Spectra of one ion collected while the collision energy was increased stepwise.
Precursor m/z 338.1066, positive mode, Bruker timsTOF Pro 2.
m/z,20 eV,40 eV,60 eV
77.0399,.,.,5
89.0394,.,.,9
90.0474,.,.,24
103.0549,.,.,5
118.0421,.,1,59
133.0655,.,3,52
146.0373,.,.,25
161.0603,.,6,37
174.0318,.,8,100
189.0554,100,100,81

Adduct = [M+H]+
Fragments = 189.0554 C11H9O3+, 161.0603 C10H9O2+, 146.0373 C9H6O2+, 133.0655 C9H9O+, 118.0421 C8H6O+
Formula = C16H19NO5S
Smiles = COc1ccc2oc(C)c(C(=O)NC3(C)CCS(=O)(=O)C3)c2c1
